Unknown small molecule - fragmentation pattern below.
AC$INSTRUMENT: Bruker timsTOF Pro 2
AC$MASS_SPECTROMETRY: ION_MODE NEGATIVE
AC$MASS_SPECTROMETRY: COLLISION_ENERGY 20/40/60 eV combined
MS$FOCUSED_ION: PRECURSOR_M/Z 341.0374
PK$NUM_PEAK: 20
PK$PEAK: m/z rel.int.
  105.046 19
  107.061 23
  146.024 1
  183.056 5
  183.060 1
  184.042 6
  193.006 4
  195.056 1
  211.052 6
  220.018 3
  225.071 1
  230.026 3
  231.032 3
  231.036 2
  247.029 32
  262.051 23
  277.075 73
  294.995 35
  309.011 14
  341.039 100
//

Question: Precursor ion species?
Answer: [M-H]-
Question: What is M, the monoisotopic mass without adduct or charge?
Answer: 342.0441
Question: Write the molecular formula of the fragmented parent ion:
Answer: C14H14ClN2O4S-
Question: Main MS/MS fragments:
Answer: 309.011 C13H10ClN2O3S-, 294.995 C12H8ClN2O3S-, 107.061 C6H7N2-, 105.046 C6H5N2-
Question: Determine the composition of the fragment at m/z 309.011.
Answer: C13H10ClN2O3S-
Question: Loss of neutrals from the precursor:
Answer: CH4O (methanol) to 309.011
Question: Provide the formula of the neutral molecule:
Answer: C14H15ClN2O4S
Question: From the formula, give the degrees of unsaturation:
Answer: 8
Question: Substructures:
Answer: methoxy; sulfonamide; benzene ring; pyridine; aryl chloride
Question: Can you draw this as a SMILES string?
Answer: COc1cc(S(=O)(=O)Nc2cc(C)ccn2)c(OC)cc1Cl
